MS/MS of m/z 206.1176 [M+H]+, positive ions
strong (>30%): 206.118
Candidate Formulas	C12H15NO2 (+0.2 ppm), C5H15N7S (-3.1 ppm), C7H16ClN5 (+4.4 ppm)
Formula	C12H15NO2
Instrument	Orbitrap ID-X
Collision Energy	20% (normalized)
